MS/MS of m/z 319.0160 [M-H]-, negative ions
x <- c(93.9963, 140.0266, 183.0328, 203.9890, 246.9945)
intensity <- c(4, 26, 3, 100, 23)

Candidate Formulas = C11H13ClN2O5S (-0.3 ppm), C10H15Cl2FO6 (+1.0 ppm), C11H6FN6O3P (+3.0 ppm); 99 CHNOPSFCl formulas within 10 ppm
Formula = C11H13ClN2O5S
Name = 3-(N-methyl-3-carbamoyl-5-chlorobenzenesulfonamido)propanoic acid
Smiles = c1(C(N)=O)cc(Cl)cc(S(=O)(=O)N(C)CCC(=O)O)c1
Instrument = Bruker timsTOF Pro 2
Collision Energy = 40 eV
Ccs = 162.1
